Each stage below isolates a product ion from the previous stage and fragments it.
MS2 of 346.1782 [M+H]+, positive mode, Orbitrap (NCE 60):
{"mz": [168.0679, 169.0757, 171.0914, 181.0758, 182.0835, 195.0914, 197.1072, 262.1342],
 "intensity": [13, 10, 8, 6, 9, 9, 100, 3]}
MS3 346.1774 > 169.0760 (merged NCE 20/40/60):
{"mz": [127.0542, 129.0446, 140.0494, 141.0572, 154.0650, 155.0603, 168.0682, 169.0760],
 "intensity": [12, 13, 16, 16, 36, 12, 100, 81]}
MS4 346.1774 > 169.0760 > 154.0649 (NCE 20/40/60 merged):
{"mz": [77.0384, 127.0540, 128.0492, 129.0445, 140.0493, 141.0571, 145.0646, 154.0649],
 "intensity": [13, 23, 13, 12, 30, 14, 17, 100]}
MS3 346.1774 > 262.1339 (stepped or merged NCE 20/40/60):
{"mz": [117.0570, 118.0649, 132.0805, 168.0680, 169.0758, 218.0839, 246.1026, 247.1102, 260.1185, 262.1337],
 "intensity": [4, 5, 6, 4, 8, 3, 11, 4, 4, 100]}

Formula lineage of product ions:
C19H20N7+ -(C8H11N5)-> C11H9N2+ -(HN)-> C11H8N+
FORMULA: C19H19N7
SMILES: c1(N2CCC(c3ccc4cccnc4n3)CC2)cc(C)nc2ncnn12
